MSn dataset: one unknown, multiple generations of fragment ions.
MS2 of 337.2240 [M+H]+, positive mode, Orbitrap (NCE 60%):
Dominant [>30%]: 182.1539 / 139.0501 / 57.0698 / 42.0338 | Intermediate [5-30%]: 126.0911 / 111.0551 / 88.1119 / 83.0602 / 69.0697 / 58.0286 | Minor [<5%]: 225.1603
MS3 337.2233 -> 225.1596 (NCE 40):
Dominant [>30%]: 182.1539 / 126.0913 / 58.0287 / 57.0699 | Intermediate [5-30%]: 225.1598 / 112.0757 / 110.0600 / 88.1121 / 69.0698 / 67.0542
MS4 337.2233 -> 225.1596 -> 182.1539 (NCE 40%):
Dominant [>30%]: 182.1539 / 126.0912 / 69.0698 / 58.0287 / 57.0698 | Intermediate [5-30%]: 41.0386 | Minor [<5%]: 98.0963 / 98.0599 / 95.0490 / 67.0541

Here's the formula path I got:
C17H29N4O3+ -(C5H8N2O)-> C12H21N2O2+ -(CHNO)-> C11H20NO+
FORMULA: C17H28N4O3
SMILES: CCCCN(C)C(=O)C1CCN(C(=O)c2cn(C)c(=O)n2C)CC1
